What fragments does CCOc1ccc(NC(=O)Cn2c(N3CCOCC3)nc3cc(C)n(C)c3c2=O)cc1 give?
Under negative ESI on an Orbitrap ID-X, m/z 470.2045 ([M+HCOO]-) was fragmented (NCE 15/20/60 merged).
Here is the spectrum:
**high, >30%** 229.1095; 247.1200; 424.1998
**mid, 5-30%** 44.9976; 178.0618; 203.0937; 217.1093
